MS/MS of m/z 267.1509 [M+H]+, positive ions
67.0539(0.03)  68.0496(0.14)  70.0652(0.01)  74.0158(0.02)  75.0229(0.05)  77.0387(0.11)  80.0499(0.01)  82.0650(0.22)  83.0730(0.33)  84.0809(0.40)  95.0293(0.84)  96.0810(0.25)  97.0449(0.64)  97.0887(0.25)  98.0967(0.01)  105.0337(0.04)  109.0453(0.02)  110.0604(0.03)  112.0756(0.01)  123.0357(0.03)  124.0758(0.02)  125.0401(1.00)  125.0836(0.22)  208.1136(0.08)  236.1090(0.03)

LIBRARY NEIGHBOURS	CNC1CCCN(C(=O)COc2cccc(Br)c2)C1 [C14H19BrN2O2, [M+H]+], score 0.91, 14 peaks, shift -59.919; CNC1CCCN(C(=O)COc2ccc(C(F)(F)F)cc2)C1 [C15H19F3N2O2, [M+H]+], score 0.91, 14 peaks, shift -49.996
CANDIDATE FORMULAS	C14H19FN2O2 (+2.1 ppm), C17H18N2O (+6.4 ppm), C7H16F2N8O (+7.9 ppm), C9H22N4O3S (+8.9 ppm); 12 CHNOPSFCl formulas within 10 ppm
FORMULA	C14H19FN2O2
FRAGMENTS	125.0401 C7H6FO+, 97.0449 C6H6F+, 95.0293 C6H4F+
SMILES	CNC1CCCN(C(=O)COc2cccc(F)c2)C1
INSTRUMENT	Bruker timsTOF Pro 2
COLLISION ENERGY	40 eV
CCS	155.5
